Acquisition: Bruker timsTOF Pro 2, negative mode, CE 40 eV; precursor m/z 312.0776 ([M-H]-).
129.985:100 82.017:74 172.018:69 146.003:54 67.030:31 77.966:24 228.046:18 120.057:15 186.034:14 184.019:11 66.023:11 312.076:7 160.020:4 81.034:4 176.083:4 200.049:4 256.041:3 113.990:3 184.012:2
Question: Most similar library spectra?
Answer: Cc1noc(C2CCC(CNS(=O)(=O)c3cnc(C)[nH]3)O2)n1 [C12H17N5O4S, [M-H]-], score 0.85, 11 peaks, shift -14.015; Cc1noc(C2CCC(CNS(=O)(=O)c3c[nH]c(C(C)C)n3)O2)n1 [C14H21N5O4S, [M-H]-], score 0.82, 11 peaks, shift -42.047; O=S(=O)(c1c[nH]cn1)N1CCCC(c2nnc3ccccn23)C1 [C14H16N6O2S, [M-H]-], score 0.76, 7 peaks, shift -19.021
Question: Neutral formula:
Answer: C11H15N5O4S
Question: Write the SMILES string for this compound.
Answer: Cc1noc(C2CCC(CNS(=O)(=O)c3c[nH]cn3)O2)n1
Question: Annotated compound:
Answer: N-{[(2R,5S)-5-(3-methyl-1,2,4-oxadiazol-5-yl)oxolan-2-yl]methyl}-1H-imidazole-4-sulfonamide
